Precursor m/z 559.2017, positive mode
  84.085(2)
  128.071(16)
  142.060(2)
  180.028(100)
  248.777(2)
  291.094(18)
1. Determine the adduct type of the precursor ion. [2M+Na]+
2. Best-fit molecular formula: C12H16N2O5
3. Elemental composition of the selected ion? C24H32N4NaO10+
4. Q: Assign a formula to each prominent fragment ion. 180.028 C8H6NO4+, 128.071 C6H10NO2+
5. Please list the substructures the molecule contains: carboxylic acid, amide, methoxy, piperidine
6. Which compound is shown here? (2R)-1-[5-(methoxymethyl)-1,2-oxazole-3-carbonyl]piperidine-2-carboxylic acid
7. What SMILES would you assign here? c1c(C(=O)N2CCCCC2C(=O)O)noc1COC
8. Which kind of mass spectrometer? Bruker timsTOF Pro 2
9. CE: 60 eV
10. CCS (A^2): 275.9
